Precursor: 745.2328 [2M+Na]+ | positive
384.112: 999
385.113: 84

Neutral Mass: 361.1209
Formula: C16H19N5O3S
Rdbe: 10
Instrument: Bruker timsTOF Pro 2
Collision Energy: 60 eV
Ccs: 279.2
